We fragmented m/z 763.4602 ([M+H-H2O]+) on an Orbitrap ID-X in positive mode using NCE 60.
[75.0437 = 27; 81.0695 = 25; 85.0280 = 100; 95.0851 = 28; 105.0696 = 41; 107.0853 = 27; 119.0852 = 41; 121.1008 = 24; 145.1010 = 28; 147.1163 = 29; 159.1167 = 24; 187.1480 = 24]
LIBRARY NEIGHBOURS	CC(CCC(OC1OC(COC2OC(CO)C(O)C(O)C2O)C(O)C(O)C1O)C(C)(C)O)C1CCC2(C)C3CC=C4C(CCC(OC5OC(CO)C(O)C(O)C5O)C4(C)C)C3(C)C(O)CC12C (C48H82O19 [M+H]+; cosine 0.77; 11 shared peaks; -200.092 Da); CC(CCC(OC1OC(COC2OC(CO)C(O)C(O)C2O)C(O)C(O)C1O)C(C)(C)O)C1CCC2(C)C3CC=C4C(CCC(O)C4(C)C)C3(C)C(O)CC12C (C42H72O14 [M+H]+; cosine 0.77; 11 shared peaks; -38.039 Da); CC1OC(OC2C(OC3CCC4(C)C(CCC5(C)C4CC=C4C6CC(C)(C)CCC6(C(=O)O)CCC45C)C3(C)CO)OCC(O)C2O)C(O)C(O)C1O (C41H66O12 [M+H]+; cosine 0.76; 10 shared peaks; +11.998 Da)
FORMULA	C42H68O13
PRECURSOR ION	C42H67O12+
FRAGMENTS	147.1163 C11H15+, 145.1010 C11H13+, 119.0852 C9H11+, 107.0853 C8H11+, 105.0696 C8H9+, 95.0851 C7H11+, 85.0280 C4H5O2+, 75.0437 C3H7O2+
NP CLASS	Terpenoids; Triterpenoids
NAME	saikosaponin B
SMILES	CC1OC(OC2CCC3(C)C(CCC4(C)C3C=CC3=C5CC(C)(C)CCC5(CO)C(O)CC34C)C2(C)CO)C(O)C(OC2OC(CO)C(O)C(O)C2O)C1O
REPORTED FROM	Bupleurum falcatum, Bupleurum smithii, Bupleurum chinense
